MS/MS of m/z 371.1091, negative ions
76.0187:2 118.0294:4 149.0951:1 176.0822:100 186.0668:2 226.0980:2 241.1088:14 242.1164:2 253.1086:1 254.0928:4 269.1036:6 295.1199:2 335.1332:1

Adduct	[M+Cl]-
Neutral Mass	336.1398
Candidate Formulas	C16H18F2N4O2 (-0.2 ppm), C10H20N6O7 (+1.0 ppm), C15H25FO5S (-2.9 ppm), C11H21F5N4S (-3.0 ppm); 29 CHNOPSFCl formulas within 5 ppm
Formula	C16H18F2N4O2
Smiles	O=C(Nc1cc(C2CCCC2)[nH]n1)c1ccc(OCC(F)F)nc1
Instrument	Orbitrap ID-X
Collision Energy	NCE 60
